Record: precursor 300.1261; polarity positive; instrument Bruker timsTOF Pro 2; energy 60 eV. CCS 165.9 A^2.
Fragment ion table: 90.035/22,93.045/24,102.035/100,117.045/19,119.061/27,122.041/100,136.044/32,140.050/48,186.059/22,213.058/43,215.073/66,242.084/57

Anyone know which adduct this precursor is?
[M+H]+
Determine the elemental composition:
C15H14FN5O
Proposed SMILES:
n1nc(-c2ccccc2F)n2nc(N3CC(CO)C3)ccc12
Library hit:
{1-[3-(2-fluorophenyl)-[1,2,4]triazolo[4,3-b]pyridazin-6-yl]azetidin-3-yl}methanol
